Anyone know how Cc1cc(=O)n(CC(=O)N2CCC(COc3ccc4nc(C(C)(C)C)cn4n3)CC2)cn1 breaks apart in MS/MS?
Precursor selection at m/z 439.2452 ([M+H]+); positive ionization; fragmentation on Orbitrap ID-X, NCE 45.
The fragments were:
strong (>30%): 192.1131 98.0964 151.0501
medium (5-30%): 141.0659
weak (<5%): 136.0506
